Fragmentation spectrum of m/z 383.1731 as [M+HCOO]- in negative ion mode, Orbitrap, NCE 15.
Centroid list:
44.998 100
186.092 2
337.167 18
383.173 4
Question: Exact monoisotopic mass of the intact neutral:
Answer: 338.1743
Question: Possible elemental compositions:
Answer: C12H22N10S (-0.2 ppm), C14H25F3N4S (-0.9 ppm), C13H28Cl2N6 (-1.0 ppm), C19H22N4O2 (+1.8 ppm), C9H23FN10OS (-3.6 ppm); 20 CHNOPSFCl formulas within 5 ppm
Question: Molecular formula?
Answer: C19H22N4O2
Question: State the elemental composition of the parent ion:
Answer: C20H23N4O4-
Question: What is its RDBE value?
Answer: 11
Question: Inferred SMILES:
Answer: Cc1ccc(N2CC(NC(=O)NCc3ccccn3)CC2=O)cc1C
